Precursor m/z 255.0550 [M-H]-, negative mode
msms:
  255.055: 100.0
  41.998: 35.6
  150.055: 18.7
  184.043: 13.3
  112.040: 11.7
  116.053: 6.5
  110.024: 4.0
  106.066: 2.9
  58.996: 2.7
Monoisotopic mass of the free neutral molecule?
256.0630
Possible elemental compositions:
C9H12N4O3S (-2.9 ppm), C11H13ClN2O3 (+3.1 ppm), C9H15ClF2N2S (+4.0 ppm), C9H9F5N2O (-4.8 ppm); 15 CHNOPSFCl formulas within 5 ppm
Chemical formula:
C9H12N4O3S
Exercise: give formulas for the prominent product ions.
116.053 C5H10NS-, 41.998 CNO-
Structural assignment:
O=C(c1n[nH]c(=O)[nH]c1=O)N1CCCSCC1
Which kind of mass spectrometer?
Orbitrap ID-X
Collision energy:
stepped or merged NCE 20/30/60
